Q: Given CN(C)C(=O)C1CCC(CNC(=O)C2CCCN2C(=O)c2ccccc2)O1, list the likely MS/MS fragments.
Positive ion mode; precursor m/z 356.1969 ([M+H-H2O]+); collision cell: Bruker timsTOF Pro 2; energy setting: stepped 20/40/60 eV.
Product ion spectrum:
strong (>30%): 187.0873 215.0826
medium (5-30%): 105.0341
weak (<5%): 77.0387 104.0497 119.0609 142.1233 356.1977
